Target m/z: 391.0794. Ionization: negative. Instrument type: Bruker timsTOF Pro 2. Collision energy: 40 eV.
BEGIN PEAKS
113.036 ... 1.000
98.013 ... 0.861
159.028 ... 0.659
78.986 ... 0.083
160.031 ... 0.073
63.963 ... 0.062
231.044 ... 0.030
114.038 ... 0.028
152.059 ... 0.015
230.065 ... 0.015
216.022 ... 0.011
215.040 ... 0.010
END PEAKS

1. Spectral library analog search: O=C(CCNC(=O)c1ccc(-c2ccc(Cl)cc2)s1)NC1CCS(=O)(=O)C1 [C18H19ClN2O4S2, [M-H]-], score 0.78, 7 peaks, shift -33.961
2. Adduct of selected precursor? [M-H]-
3. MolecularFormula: C18H20N2O4S2
4. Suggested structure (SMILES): CN(CC(=O)NC1CCS(=O)(=O)C1)C(=O)c1ccc(-c2ccccc2)s1
5. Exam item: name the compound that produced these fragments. N-(1,1-dioxo-1lambda6-thiolan-3-yl)-2-[N-methyl-1-(5-phenylthiophen-2-yl)formamido]acetamide
